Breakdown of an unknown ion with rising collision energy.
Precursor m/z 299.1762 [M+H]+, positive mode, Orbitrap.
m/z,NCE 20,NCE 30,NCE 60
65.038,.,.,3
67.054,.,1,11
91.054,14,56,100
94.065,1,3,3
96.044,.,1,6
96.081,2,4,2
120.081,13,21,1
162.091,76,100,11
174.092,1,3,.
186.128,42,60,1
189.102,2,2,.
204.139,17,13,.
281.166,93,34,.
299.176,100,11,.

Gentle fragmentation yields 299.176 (C18H23N2O2+) as the main ion, while stronger fragmentation makes 91.054 (C7H7+) the main ion.
fragments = 281.166 C18H21N2O+, 204.139 C13H18NO+, 186.128 C13H16N+, 162.091 C10H12NO+, 120.081 C8H10N+, 91.054 C7H7+, 67.054 C5H7+
formula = C18H22N2O2
smiles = O=c1ccccn1CC1(O)CCN(Cc2ccccc2)CC1
